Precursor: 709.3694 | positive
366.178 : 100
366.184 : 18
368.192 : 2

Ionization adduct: [2M+Na]+
So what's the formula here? C19H25N3O3
Instrument: Bruker timsTOF Pro 2
Which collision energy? 40 eV
CCS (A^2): 261.2
